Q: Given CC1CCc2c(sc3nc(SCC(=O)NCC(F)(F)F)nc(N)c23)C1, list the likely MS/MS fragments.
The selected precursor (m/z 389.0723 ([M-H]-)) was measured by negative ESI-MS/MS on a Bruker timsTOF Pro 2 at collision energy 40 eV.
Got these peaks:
164.053=3 190.057=3 216.060=9 218.074=3 221.084=3 250.048=5 255.071=9 264.063=25 275.077=100 295.084=32 315.090=8
Ion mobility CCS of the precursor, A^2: 186.1
